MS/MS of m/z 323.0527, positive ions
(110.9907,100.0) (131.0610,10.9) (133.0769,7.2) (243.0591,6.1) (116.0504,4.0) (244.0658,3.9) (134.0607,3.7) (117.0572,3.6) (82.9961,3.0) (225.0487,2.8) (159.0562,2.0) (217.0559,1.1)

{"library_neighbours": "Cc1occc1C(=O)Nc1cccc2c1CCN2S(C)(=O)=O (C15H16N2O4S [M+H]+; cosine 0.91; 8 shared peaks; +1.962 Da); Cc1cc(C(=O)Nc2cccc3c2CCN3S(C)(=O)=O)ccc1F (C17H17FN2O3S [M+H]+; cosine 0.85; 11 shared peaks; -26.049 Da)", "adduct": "[M+H]+", "candidate_formulas": "C8H12Cl2N8O2 (-1.9 ppm), C14H14N2O3S2 (+2.6 ppm), C8H15N6O2PS2 (+5.8 ppm), C11H16ClN2O5P (-9.7 ppm); 98 CHNOPSFCl formulas within 10 ppm", "formula": "C14H14N2O3S2", "rdbe": "9", "groups": "amide; aniline nitrogen; sulfonamide; benzene ring; thiophene", "smiles": "c1cscc1C(=O)Nc1cccc2c1CCN2S(C)(=O)=O", "instrument": "Bruker timsTOF Pro 2", "collision_energy": "40 eV", "ccs": "175.0"}
